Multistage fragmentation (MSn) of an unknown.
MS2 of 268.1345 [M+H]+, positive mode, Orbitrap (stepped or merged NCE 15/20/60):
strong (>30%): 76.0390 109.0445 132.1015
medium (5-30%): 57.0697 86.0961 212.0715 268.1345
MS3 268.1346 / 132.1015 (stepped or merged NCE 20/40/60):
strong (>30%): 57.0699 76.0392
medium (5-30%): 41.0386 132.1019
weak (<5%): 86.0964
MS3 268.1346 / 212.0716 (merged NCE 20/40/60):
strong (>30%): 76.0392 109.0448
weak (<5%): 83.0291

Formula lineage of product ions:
C14H19FNO3+, minus C8H5FO gives C6H14NO2+
C14H19FNO3+, minus C4H8 gives C10H11FNO3+
Q: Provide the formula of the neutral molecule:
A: C14H18FNO3
Q: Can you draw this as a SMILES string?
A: c1(F)ccccc1CC(=O)N(CC(=O)O)C(C)CC
